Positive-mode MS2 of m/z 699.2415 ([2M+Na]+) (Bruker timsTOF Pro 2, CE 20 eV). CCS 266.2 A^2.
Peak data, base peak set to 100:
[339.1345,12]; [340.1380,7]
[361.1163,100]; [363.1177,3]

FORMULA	C19H18N2O4
